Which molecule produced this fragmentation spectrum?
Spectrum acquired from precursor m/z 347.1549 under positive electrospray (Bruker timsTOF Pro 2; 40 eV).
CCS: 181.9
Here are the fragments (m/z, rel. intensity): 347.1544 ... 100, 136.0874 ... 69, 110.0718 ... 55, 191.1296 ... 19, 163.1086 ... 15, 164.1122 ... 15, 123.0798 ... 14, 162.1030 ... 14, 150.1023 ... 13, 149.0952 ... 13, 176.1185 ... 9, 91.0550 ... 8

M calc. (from [M+H]+): 347.1549 - 1.0073 = 346.1476 Da
Only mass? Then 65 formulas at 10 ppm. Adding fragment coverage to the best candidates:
C12H17F3N8O -0.3 ppm, 100%
C14H21ClF2N6 -2.3 ppm, 100%
C15H16F2N8 +3.0 ppm, 100%
C17H22N4O2S +3.7 ppm, 100%
The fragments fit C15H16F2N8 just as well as C17H22N4O2S, but the true formula is C17H22N4O2S (+3.7 ppm, RDBE 9).
Which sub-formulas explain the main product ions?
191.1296 C10H15N4+, loss of C7H8O2S
176.1185 C10H14N3+, loss of C7H9NO2S
162.1030 C9H12N3+, loss of C8H11NO2S
150.1023 C8H12N3+, loss of C9H11NO2S
136.0874 C7H10N3+, loss of C10H13NO2S
110.0718 C5H8N3+, loss of C12H15NO2S
91.0550 C7H7+, loss of C10H16N4O2S
Possible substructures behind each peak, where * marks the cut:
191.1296 *N1CCCC(c2nnc3n2CCC3)C1
176.1185 *CCCC(C*)c1nnc2n1CCC2
110.0718 *c1nnc2n1CCC2
91.0550 *c1cccc(C)c1
All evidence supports C17H22N4O2S with the connectivity Cc1cccc(S(=O)(=O)N2CCCC(c3nnc4n3CCC4)C2)c1.
